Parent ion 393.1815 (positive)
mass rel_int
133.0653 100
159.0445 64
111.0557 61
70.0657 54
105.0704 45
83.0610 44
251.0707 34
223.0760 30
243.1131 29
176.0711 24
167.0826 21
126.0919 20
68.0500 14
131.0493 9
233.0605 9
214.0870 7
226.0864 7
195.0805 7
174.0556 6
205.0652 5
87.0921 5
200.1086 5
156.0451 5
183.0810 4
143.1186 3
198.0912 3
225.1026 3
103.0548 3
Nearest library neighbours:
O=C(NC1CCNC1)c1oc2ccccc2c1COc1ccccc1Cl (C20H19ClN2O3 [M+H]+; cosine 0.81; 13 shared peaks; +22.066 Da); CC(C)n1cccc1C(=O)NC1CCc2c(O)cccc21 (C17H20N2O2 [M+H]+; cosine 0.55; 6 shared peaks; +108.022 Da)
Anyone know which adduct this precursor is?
[M+H]+
Molecule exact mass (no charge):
392.1736
Identify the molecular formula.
C23H24N2O4
SMILES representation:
CCC(=O)N1CCC(NC(=O)c2oc3ccccc3c2COc2ccccc2)C1
MS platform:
Bruker timsTOF Pro 2
CE:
40 eV
CCS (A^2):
193.8
